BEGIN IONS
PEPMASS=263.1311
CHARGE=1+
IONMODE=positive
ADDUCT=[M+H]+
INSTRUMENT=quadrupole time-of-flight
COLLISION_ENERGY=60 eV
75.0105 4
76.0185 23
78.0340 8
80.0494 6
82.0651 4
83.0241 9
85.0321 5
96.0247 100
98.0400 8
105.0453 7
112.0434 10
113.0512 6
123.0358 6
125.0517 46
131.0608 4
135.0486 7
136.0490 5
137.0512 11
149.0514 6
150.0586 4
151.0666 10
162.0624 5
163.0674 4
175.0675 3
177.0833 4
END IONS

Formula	C13H15FN4O
Smiles	Cc1noc(C2CCN(c3ncccc3F)CC2)n1
